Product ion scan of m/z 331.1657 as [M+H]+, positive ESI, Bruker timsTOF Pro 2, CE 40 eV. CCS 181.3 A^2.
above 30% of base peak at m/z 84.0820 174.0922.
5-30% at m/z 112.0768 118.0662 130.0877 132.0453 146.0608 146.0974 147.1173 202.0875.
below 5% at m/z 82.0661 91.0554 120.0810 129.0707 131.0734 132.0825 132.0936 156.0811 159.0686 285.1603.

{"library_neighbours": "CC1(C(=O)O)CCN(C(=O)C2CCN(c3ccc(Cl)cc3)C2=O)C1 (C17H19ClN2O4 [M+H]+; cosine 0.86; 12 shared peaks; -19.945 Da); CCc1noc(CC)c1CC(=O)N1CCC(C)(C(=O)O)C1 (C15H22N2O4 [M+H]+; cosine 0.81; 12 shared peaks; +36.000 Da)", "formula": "C18H22N2O4", "smiles": "Cc1ccc(N2CCC(C(=O)N3CCC(C)(C(=O)O)C3)C2=O)cc1"}
